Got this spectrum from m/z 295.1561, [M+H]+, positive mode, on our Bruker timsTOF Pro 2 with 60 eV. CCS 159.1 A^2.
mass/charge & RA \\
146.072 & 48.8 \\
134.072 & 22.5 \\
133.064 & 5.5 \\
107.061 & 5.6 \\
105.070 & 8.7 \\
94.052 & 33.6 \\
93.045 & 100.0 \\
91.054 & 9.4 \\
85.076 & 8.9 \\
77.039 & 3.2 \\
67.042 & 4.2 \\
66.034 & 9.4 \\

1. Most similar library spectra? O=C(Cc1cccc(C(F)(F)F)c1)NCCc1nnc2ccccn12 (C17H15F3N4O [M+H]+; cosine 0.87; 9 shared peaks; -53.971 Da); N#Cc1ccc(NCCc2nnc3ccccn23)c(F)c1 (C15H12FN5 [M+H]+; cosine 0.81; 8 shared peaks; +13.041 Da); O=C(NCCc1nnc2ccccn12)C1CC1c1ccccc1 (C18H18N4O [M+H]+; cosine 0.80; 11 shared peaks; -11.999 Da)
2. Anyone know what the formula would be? C17H18N4O
3. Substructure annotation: amide; benzene ring; pyridine
4. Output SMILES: O=C(CCc1ccccc1)NCCc1nnc2ccccn12
